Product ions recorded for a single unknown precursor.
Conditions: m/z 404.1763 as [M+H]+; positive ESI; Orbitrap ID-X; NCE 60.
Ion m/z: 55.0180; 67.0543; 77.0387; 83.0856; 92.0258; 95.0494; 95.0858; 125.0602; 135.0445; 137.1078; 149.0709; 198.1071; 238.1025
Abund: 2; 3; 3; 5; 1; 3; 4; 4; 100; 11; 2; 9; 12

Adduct [M+H]+ -> M = 404.1763 - 1.0073 = 403.1690 Da
Filtering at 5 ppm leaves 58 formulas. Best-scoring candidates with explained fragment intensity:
C16H26FN5O4S +0.2 ppm, 100%
C14H20F3N9O2 -0.5 ppm, 94%
C17H30N3O4PS -1.1 ppm, 100%
C18H30ClN3O3S -1.5 ppm, 100%
C19H25N5O3S +3.0 ppm, 100%
Candidate C19H25N5O3S preferred (+3.0 ppm, RDBE 10); candidates such as C16H26FN5O4S achieve the same coverage only with more heteroatom kinds.
Going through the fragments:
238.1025 C11H16N3OS+, loss of C8H10N2O2
198.1071 C9H16N3S+, loss of C10H10N2O3
135.0445 C8H7O2+, loss of C11H19N5OS; methylenedioxybenzyl or methoxybenzoyl
83.0856 C6H11+, loss of C13H15N5O3S
67.0543 C5H7+, loss of C14H19N5O3S
Cleaved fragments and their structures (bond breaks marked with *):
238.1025 *C(=O)CSc1nnc(C2CCCCC2)n1C
198.1071 *Sc1nnc(C2CCCCC2)n1C
135.0445 *C(=O)c1ccc(OC)cc1
83.0856 *C1CCCCC1
This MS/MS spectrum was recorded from COc1ccc(C(=O)NNC(=O)CSc2nnc(C3CCCCC3)n2C)cc1, which has the formula C19H25N5O3S.
